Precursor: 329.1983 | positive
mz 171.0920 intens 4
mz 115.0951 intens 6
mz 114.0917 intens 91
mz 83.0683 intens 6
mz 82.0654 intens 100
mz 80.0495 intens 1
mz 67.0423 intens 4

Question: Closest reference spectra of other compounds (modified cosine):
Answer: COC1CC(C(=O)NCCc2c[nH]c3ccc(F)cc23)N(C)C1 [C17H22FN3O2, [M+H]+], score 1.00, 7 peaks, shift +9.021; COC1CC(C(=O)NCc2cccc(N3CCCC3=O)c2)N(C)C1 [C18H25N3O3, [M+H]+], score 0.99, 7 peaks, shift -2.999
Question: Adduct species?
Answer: [M+H]+
Question: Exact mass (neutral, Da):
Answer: 328.1899
Question: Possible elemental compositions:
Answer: C18H24N4O2 (+3.3 ppm), C14H29FO7 (+3.9 ppm), C23H24N2 (-8.9 ppm); 27 CHNOPSFCl formulas within 10 ppm
Question: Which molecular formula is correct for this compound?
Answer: C18H24N4O2
Question: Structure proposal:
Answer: COC1CC(C(=O)NCc2ccc(Cn3cccn3)cc2)N(C)C1
Question: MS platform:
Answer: Bruker timsTOF Pro 2
Question: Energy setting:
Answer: 40 eV
Question: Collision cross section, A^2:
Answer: 178.8
